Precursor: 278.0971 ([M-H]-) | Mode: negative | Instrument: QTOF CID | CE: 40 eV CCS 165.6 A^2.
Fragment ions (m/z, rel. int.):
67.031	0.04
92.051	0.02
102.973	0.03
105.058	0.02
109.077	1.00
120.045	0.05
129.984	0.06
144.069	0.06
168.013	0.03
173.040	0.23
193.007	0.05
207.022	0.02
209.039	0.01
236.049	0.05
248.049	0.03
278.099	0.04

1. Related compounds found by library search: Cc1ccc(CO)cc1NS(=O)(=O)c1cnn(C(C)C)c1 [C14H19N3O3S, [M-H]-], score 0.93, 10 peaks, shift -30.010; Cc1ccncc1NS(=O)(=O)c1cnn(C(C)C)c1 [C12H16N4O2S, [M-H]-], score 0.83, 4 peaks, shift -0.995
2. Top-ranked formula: C13H17N3O2S
3. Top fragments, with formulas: 236.049 C10H10N3O2S-; 173.040 C6H9N2O2S-; 129.984 C3H2N2O2S-; 109.077 C6H9N2-; 67.031 C3H3N2-
4. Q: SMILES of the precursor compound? Cc1ccccc1NS(=O)(=O)c1cnn(C(C)C)c1
